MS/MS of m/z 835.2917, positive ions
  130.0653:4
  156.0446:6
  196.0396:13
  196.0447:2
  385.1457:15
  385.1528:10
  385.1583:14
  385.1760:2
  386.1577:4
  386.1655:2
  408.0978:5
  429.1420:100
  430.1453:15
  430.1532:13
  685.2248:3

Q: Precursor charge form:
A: [2M+Na]+
Q: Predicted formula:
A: C23H22N2O5
Q: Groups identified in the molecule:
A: carboxylic acid; amide; methoxy; benzene ring; pyridine
Q: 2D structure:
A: c1cnc2c(C(=O)N3CCc4cc(OC)c(OC)cc4C3CC(=O)O)cccc2c1
Q: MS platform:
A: Bruker timsTOF Pro 2
Q: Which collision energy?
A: 20/40/60 eV combined
